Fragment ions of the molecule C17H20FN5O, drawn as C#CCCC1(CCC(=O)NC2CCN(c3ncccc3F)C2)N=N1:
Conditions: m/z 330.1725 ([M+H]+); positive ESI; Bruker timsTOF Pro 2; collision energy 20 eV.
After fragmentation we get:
77.0388[66] "C6H5+"
91.0543[92] "C7H7+"
125.0512[205] "C6H6FN2+"
165.0831[939] "C9H10FN2+"
182.1097[999] "C9H13FN3+"
183.1042[191]
302.1670[405] "C17H21FN3O+"
330.1723[84] "C17H21FN5O+"
CCS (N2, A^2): 169.4
